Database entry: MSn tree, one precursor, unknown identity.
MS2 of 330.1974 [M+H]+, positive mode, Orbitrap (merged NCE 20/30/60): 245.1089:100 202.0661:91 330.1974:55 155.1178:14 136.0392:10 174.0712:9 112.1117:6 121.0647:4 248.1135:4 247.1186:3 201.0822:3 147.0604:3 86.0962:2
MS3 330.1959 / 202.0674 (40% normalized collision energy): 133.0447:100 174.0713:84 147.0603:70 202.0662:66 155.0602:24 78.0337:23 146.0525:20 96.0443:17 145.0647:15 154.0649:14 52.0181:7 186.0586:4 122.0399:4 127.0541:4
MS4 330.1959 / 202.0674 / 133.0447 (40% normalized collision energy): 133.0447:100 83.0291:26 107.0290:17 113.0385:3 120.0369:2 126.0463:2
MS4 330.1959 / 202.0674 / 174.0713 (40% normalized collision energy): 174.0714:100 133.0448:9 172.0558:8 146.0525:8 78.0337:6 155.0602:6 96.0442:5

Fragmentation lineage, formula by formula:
C19H25FN3O+, minus C7H16N2 gives C12H9FNO+, minus CO gives C11H9FN+
1. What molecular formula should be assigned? C19H24FN3O
2. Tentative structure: Cn1cc(-c2ccc(F)cc2)cc1C(=O)NCCN1CCCCC1
3. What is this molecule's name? 4-(4-FLUOROPHENYL)-1-METHYL-N-[2-(PIPERIDIN-1-YL)ETHYL]-1H-PYRROLE-2-CARBOXAMIDE
